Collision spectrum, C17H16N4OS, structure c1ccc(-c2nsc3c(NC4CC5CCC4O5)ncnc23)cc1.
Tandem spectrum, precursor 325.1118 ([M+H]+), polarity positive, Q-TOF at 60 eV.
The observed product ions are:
(77.0397, 100) C6H5+|(79.0553, 47) C6H7+|(99.0025, 7)|(104.0508, 14)|(126.0127, 7)|(132.0690, 16)|(175.0335, 9)|(185.0180, 24)|(187.0336, 13)|(202.0444, 21)|(212.0291, 89) C11H6N3S+|(229.0550, 94) C11H9N4S+
CCS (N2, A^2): 179.8
